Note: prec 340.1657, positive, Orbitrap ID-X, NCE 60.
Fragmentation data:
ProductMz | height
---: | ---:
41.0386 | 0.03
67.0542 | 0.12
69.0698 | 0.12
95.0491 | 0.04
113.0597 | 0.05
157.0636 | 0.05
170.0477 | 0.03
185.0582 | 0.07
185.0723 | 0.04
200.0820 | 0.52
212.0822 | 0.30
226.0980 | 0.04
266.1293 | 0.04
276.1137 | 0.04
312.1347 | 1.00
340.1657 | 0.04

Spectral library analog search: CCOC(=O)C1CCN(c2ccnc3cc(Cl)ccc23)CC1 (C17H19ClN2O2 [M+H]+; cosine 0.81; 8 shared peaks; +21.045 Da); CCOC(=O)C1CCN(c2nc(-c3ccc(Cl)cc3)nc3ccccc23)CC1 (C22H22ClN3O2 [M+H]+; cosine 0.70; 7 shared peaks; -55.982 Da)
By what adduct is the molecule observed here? [M+H]+
What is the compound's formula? C19H21N3O3
Key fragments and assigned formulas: 312.1347 C17H18N3O3+, 212.0822 C12H10N3O+, 200.0820 C11H10N3O+
Losses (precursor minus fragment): C2H4 (ethylene) to 312.1347
Proposed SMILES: CCOC(=O)C1CCN(c2c(C#N)cnc3cc(OC)ccc23)CC1
What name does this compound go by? ethyl 1-(3-cyano-7-methoxyquinolin-4-yl)piperidine-4-carboxylate
